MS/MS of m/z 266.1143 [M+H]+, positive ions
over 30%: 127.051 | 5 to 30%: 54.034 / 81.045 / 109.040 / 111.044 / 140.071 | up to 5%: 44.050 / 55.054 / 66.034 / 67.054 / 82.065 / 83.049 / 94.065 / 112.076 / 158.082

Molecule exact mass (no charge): 265.1063. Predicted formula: C12H15N3O4. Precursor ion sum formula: C12H16N3O4+. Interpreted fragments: 109.040 C5H5N2O+, 81.045 C4H5N2+, 54.034 C3H4N+. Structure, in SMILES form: Cc1nc(C(=O)N2CC3COCC3(C(=O)O)C2)c[nH]1. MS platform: Orbitrap ID-X. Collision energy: NCE 60.
